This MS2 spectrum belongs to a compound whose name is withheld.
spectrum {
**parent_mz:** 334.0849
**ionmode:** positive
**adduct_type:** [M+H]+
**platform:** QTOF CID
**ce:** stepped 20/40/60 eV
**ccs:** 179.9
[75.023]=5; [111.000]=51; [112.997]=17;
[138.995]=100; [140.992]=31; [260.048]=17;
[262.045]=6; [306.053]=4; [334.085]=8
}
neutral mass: 333.0768
precursor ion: C17H17ClNO4+
fragments: 306.053 C15H13ClNO4+; 260.048 C14H11ClNO2+; 138.995 C7H4ClO+; 111.000 C6H4Cl+; 75.023 C6H3+
neutral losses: C2H4 (ethylene) to 306.053; C3H6O2 (C3H6O2 (methyl acetate or propionic acid)) to 260.048
formula: C17H16ClNO4
rdbe: 10
groups: ester; amide; benzene ring; aryl chloride
smiles: c1ccc(NC(=O)c2cccc(Cl)c2)cc1OCC(=O)OCC
